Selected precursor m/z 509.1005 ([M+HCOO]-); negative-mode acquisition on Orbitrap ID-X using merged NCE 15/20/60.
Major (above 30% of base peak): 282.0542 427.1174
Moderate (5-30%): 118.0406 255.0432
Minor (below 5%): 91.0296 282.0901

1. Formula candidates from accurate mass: C17H22F5O7P (-0.1 ppm), C22H18Cl2N8 (-1.8 ppm), C15H23Cl2N8O3P (+3.3 ppm), C13H19ClFN10O4P (+4.8 ppm), C22H17ClN6O4 (+5.0 ppm); 207 CHNOPSFCl formulas within 5 ppm
2. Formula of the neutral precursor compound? C22H18Cl2N8
3. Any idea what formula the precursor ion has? C23H19Cl2N8O2-
4. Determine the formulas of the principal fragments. 427.1174 C22H16ClN8-; 118.0406 C6H4N3-; 91.0296 C5H3N2-
5. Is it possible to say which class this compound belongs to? Pyrimidines and pyrimidine derivatives
6. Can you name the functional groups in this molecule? nitrile, benzene ring, pyridine, imidazole, pyrimidine, aryl chloride
7. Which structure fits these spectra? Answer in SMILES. Cc1cnc(-c2cnc(NCCNc3ccc(C#N)cn3)nc2-c2ccc(Cl)cc2Cl)[nH]1
